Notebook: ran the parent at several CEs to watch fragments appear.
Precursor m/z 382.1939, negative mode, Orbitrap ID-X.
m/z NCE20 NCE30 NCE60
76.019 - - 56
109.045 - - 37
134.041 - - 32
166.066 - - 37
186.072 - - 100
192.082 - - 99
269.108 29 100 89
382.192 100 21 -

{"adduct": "[M-H]-", "fragments": "269.108 C19H13N2-; 192.082 C11H11FNO-; 186.072 C12H9FN-; 166.066 C12H8N-; 134.041 C8H5FN-; 109.045 C7H6F-; 76.019 C5H2N-", "formula": "C22H26FN3O2", "smiles": "Cc1c(F)cc(C(=O)NC2CC2)cc1-c1ccc(C(=O)NCC(C)(C)C)cn1", "name": "Losmapimod"}
